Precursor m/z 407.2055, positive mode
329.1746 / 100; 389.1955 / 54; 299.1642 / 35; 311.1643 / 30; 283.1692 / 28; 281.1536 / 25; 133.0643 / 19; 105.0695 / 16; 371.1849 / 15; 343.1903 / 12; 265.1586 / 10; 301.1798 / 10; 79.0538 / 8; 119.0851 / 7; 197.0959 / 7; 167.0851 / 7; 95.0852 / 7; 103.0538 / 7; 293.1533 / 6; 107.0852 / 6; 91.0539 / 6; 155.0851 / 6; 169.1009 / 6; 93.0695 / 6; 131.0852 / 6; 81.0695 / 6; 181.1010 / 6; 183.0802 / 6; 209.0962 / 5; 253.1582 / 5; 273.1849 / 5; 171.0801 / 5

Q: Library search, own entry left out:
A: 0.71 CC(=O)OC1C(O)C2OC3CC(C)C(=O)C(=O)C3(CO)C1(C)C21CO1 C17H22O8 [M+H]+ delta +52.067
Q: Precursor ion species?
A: [M+H]+
Q: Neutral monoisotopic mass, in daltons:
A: 406.1992
Q: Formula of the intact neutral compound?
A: C22H30O7
Q: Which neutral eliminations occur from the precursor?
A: H2O (water) to 389.1955
Q: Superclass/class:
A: Lipids and lipid-like molecules > Prenol lipids
Q: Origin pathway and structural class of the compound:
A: Terpenoids / Diterpenoids
Q: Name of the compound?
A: Lasiokaurin
Q: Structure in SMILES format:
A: C=C1C(=O)C23C(O)C1CCC2C12COC3(O)C(O)C1C(C)(C)CCC2OC(C)=O
Q: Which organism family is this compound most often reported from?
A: Lamiaceae
Q: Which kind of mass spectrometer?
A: Orbitrap ID-X
Q: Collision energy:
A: NCE 15/20/60 merged
